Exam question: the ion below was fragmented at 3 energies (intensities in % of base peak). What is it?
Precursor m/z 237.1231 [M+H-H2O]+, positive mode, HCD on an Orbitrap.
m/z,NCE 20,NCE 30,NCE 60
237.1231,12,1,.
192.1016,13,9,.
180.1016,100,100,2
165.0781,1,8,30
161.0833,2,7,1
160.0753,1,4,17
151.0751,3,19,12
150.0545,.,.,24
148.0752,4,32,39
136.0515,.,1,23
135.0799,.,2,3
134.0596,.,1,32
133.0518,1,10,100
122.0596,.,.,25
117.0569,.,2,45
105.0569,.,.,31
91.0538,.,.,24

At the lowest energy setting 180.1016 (C10H14NO2+) is the base peak; at the highest, 133.0518 (C8H7NO+) is.
Assigned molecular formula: C12H18N2O4
SMILES: C(=O)(CN)NCC(O)c1cc(OC)ccc1OC
Name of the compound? midodrine
